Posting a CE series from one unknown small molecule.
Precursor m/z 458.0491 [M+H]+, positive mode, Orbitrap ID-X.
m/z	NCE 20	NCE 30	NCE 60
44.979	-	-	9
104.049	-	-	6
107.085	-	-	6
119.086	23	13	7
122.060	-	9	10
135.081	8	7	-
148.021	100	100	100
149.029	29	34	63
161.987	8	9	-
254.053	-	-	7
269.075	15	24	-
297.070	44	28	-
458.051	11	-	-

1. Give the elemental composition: C22H17Cl2N3O2S
2. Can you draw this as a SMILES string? c1cc(NC(=O)Nc2ccc(OCc3nc4ccccc4s3)cc2C)cc(Cl)c1Cl
3. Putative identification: diflapolin
